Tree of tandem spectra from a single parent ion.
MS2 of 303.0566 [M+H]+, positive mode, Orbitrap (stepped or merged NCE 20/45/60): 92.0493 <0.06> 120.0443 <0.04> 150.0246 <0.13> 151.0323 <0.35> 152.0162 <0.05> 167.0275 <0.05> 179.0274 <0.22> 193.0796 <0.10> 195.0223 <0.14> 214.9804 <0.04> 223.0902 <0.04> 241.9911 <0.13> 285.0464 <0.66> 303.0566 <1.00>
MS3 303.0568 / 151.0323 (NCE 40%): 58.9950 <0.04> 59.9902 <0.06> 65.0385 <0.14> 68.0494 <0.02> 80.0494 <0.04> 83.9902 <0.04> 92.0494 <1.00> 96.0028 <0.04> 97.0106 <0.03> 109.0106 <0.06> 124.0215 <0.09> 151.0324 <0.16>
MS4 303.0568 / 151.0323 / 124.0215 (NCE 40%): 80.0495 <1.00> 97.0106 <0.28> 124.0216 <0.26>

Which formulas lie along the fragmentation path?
C11H16N2O4PS+, minus C4H9O4P gives C7H7N2S+, minus CHN gives C6H6NS+
{"formula": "C11H15N2O4PS", "smiles": "CC(C)Cc1sc(N)nc1-c1ccc(P(=O)(O)O)o1"}
